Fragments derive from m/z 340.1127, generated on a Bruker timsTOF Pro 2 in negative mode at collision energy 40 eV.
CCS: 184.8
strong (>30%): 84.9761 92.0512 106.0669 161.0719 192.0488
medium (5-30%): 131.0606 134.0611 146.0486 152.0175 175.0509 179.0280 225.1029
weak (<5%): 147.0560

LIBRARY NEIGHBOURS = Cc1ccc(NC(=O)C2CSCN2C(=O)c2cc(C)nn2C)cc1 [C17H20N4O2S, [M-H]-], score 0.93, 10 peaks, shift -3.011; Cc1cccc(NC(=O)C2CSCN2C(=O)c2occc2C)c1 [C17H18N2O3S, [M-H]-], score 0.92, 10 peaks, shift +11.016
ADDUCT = [M-H]-
FORMULA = C18H19N3O2S
FRAGMENTS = 192.0488 C10H10NOS-, 179.0280 C8H7N2OS-, 175.0509 C9H7N2O2-, 161.0719 C9H9N2O-, 131.0606 C8H7N2-, 106.0669 C7H8N-, 92.0512 C6H6N-, 84.9761 C3HOS-
SMILES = Cc1cccc(NC(=O)C2CSCN2C(=O)c2ccc(C)nc2)c1
NAME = N-(3-methylphenyl)-3-(6-methylpyridine-3-carbonyl)-1,3-thiazolidine-4-carboxamide
